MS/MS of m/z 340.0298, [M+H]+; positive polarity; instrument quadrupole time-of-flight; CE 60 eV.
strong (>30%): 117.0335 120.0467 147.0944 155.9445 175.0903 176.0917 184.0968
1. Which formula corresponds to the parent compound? C13H14BrN3O3
2. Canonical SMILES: CCOC1(c2nnc(-c3ccncc3Br)o2)CCOC1
